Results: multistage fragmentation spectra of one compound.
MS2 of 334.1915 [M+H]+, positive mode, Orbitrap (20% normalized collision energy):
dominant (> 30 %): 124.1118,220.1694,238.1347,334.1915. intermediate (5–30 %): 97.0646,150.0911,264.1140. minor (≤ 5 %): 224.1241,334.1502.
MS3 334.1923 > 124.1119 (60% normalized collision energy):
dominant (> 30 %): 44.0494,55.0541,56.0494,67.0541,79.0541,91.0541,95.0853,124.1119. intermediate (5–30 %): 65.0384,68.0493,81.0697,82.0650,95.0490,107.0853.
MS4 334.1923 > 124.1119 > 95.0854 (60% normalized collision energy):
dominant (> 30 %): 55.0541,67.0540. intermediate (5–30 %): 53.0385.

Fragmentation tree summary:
C18H25FN3O2+ -(C10H11FN2O2)-> C8H14N+ -(CH3N)-> C7H11+
FORMULA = C18H24FN3O2
SMILES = c1nc(OCC23CCCC2CN(C(=O)C2CC2(C)C)C3)ncc1F
NAME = 2-{[2-(2,2-dimethylcyclopropanecarbonyl)-octahydrocyclopenta[c]pyrrol-3a-yl]methoxy}-5-fluoropyrimidine
